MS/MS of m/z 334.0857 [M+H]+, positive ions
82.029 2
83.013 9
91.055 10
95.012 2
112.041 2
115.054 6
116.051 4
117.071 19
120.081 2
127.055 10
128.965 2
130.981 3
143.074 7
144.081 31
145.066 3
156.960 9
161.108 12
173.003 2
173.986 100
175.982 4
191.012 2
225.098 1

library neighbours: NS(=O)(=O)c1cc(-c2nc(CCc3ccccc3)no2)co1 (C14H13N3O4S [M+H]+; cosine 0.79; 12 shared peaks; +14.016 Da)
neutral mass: 333.0783
formula: C15H15N3O4S
diagnostic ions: 91.055 = benzyl/tropylium
groups: sulfonamide; benzene ring; furan
smiles: c1oc(S(N)(=O)=O)cc1-c1nc(CCCc2ccccc2)no1
instrument: Bruker timsTOF Pro 2
collision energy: 40 eV
ccs: 171.9
